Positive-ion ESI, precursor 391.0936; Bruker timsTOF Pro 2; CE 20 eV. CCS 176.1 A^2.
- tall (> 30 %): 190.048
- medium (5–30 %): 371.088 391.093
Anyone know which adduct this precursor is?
[M+H]+
What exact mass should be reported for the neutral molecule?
390.0861
Candidate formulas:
C16H17F3N2O4S (+0.5 ppm), C11H15FN8O5S (-1.8 ppm), C21H14F4O3 (-4.1 ppm), C13H25Cl2FN4S2 (-4.7 ppm), C13H21F3N2O4S2 (-8.1 ppm); 196 CHNOPSFCl formulas within 10 ppm
Neutral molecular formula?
C16H17F3N2O4S
Annotated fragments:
371.088 C16H17F2N2O4S+, 190.048 C8H7F3NO+
rdbe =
8
Inferred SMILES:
CN(C)S(=O)(=O)c1ccc(OCCn2cc(C(F)(F)F)ccc2=O)cc1
